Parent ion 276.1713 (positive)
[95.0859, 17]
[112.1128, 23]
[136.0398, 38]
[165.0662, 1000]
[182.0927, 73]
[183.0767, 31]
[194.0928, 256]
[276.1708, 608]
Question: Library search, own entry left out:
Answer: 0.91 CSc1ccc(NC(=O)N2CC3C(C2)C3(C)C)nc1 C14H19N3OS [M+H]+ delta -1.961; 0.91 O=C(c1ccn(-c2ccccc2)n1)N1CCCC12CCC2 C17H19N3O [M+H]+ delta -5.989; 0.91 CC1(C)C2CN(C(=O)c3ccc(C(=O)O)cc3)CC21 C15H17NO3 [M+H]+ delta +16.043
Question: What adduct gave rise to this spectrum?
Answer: [M+H]+
Question: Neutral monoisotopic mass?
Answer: 275.1634
Question: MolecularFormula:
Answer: C15H21N3O2
Question: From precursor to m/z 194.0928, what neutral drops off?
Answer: C6H10
Question: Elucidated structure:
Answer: C(=O)(c1c(C)c(C)nn(C)c1=O)N1CCC(C=C)CC1
Question: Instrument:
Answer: Bruker timsTOF Pro 2
Question: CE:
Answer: 20 eV
Question: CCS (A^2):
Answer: 162.8
